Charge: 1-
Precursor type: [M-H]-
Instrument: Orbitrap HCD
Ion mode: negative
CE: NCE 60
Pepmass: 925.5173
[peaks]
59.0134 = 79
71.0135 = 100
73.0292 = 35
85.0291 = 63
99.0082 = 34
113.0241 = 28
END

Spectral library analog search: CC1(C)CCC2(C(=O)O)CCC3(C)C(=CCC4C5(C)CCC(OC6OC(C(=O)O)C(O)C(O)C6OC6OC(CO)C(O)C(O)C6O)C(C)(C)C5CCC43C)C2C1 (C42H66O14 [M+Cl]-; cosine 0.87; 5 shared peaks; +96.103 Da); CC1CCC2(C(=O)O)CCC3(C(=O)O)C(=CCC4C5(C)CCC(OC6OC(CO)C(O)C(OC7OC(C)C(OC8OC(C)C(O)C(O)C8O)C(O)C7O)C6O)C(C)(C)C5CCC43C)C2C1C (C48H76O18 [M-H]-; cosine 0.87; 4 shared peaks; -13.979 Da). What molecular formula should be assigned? C48H78O17. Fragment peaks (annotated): 99.0082 C4H3O3-; 85.0291 C4H5O2-; 73.0292 C3H5O2-; 71.0135 C3H3O2-; 59.0134 C2H3O2-. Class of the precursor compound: Prenol lipids / Terpene glycosides. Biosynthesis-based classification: Terpenoids; Triterpenoids; Oleanane triterpenoids. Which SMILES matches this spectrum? CC1OC(OC2C(OC3C(OC4CCC5(C)C(CCC6(C)C5CC=C5C7CC(C)(C)CC(O)C7(C)CCC56C)C4(C)C)OC(C(=O)O)C(O)C3O)OC(CO)C(O)C2O)C(O)C(O)C1O.
